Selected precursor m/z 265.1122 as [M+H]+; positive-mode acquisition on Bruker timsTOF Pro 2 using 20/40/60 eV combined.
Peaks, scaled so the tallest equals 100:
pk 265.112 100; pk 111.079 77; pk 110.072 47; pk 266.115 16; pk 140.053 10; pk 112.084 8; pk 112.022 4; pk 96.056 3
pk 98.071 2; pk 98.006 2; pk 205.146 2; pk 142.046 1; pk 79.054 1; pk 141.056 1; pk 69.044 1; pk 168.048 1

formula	C12H16N4OS
smiles	Cc1nnc(Cn2c3c(sc2=O)CCCC3)n1C
